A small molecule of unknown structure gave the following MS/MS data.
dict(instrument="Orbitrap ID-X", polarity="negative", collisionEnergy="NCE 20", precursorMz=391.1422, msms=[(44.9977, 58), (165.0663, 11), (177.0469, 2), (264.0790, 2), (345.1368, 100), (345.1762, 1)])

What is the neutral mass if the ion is [M+HCOO]-? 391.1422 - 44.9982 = 346.1440 Da.
Taking C19H23ClN2O2 from the 37 candidates at 5 ppm (-2.3 ppm error, RDBE 9).
Top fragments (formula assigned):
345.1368 C19H22ClN2O2-, loss of formic acid from the adduct (CH2O2)
165.0663 C8H9N2O2-, loss of C12H15ClO2
Portions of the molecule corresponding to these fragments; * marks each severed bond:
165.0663 *C(=O)NCC(O)c1cccn1C
Structure: Cn1cccc1C(O)CNC(=O)C1(c2ccc(Cl)cc2)CCCC1 (C19H23ClN2O2).
Stereoisomers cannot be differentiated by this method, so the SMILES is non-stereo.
